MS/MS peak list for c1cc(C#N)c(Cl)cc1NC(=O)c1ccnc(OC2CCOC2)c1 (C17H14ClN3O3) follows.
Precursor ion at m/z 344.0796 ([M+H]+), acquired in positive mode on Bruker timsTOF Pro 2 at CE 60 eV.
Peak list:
above 30% of base peak: 95.0371; 151.0062 [C7H4ClN2+]; 193.0645
5-30%: 77.0271 [C5H3N+]; 78.0347 [C5H4N+]; 94.0291 [C5H4NO+]; 179.0014 [C8H4ClN2O+]; 220.0517
